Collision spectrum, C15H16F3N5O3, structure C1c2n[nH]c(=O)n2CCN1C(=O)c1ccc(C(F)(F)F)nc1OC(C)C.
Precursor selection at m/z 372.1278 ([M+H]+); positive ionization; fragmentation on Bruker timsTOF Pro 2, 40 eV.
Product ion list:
190.0117 / 100.0 = C7H3F3NO2+
141.0777 / 26.8
162.0170 / 5.0 = C6H3F3NO+
208.0229 / 3.3
140.0699 / 2.5
233.0538 / 2.0 = C9H8F3N2O2+
CCS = 185.2
